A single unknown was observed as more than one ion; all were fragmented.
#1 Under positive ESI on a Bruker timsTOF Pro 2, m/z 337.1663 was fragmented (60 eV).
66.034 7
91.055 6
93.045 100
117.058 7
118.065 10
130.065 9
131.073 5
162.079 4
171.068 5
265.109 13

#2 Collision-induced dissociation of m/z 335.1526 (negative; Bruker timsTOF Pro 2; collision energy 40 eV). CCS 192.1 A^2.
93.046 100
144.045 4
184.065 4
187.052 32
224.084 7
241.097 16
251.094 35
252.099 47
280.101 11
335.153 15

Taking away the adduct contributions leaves 336.1590 from 337.1663 as [M+H]+, 336.1599 from 335.1526 as [M-H]-.
Q: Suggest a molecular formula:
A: C19H20N4O2
Q: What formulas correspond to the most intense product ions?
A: from the [M-H]- precursor, 251.094 C14H11N4O-; 241.097 C14H13N2O2-; 224.084 C13H10N3O-; 187.052 C10H7N2O2-; 93.046 C5H5N2-
Q: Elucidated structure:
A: c1cc(N)cc(C(=O)Nc2ccc3c(c2)CCC(=O)N3CC2CC2)n1
